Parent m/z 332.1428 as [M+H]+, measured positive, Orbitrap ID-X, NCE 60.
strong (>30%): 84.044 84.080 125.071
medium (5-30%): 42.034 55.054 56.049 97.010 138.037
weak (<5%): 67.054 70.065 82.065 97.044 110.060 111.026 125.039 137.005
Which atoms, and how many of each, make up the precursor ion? C17H22N3O2S+. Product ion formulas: 138.037 C7H8NS+; 125.071 C6H9N2O+; 97.010 C5H5S+; 84.080 C5H10N+; 84.044 C4H6NO+; 56.049 C3H6N+; 55.054 C4H7+; 42.034 C2H4N+. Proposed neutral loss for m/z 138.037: C10H14N2O2. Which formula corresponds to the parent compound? C17H21N3O2S. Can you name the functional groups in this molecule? amide; piperidine; thiophene; pyrimidine. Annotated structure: Cc1cc(OC2CCN(C(=O)Cc3ccsc3)CC2)nc(C)n1.
